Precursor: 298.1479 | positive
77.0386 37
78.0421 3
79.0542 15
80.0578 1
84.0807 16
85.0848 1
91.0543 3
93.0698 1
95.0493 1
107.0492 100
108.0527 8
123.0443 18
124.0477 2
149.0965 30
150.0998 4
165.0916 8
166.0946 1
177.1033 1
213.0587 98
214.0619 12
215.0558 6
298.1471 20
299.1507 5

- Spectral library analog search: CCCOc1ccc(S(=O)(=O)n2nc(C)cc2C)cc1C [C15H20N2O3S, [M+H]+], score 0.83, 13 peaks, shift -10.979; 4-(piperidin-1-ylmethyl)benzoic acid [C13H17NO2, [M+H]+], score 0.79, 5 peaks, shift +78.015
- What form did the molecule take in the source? [M+H]+
- Possible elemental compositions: C15H21ClFN3 (-0.6 ppm), C15H23NO3S (+2.6 ppm), C9H24N5O2PS (+6.0 ppm); 19 CHNOPSFCl formulas within 10 ppm
- Provide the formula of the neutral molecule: C15H23NO3S
- State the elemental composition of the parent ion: C15H24NO3S+
- Candidate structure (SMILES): CCCOc1cc(C)ccc1S(=O)(=O)N1CCCCC1
- Instrument: Bruker timsTOF Pro 2
- Collision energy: 20/40/60 eV combined
- Collision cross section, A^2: 169.5
